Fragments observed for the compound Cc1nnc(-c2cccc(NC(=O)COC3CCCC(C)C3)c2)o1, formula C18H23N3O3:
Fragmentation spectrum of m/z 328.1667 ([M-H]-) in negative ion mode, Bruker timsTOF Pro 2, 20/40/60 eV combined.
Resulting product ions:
m/z (Th): 117.046 118.030 174.068 175.051 232.073 271.146 328.167
Intensity: 48 2 12 10 6 45 100
annotation: [C7H5N2-] [C7H4NO-] [C9H8N3O-] - [C11H10N3O3-] - [C18H22N3O3-]
Collision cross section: 189.9
